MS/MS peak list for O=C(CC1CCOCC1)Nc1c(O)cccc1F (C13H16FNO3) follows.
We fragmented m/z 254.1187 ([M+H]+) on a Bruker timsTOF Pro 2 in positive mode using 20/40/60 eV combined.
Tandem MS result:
63.0235 (5)
77.0390 (5) <C6H5+>
81.0715 (8) <C6H9+>
83.0487 (100) <C5H7O+>
98.0398 (49) <C5H5FN+>
110.9946 (6)
126.0352 (15) <C6H5FNO+>
127.0743 (26) <C7H11O2+>
128.0462 (18)
128.0508 (56) <C6H7FNO+>
CCS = 152.6
